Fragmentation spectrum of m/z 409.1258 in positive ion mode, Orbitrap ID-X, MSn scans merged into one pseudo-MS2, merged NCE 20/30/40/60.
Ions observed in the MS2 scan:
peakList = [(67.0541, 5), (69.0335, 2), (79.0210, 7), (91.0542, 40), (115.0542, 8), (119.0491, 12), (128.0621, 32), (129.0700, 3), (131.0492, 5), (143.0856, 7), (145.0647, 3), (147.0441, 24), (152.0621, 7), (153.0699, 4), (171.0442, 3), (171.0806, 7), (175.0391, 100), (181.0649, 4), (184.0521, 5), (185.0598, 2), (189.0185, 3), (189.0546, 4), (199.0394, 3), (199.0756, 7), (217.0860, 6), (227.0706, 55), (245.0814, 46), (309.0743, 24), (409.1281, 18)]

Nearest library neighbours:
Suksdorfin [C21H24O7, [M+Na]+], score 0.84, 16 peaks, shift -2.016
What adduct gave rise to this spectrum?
[M+Na]+
Neutral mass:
386.1366
Which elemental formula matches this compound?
C21H22O7
Name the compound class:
Coumarins and derivatives / Pyranocoumarins
Structure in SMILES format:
CC=C(C)C(=O)OC1c2c(ccc3ccc(=O)oc23)OC(C)(C)C1OC(C)=O
Chemical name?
Pteryxin
